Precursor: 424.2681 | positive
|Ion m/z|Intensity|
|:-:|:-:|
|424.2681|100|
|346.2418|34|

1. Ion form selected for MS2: [M+Na]+
2. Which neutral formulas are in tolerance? C22H35N5O2 (-0.5 ppm), C22H43NOS2 (+0.7 ppm), C13H37FN9O2P (-0.8 ppm), C14H37ClFN9O (-1.2 ppm); 11 CHNOPSFCl formulas within 5 ppm
3. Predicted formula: C22H35N5O2
4. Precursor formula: C22H35N5NaO2+
5. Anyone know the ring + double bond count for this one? 8
6. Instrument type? Orbitrap ID-X
7. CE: 20% (normalized)
